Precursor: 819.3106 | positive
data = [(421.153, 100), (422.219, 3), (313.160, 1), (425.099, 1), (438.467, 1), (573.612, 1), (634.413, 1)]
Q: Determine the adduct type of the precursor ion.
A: [2M+Na]+
Q: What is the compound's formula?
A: C20H23ClN6O
Q: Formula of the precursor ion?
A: C40H46Cl2N12NaO2+
Q: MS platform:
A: Bruker timsTOF Pro 2
Q: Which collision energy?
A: stepped 20/40/60 eV
Q: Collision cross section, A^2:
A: 284.0
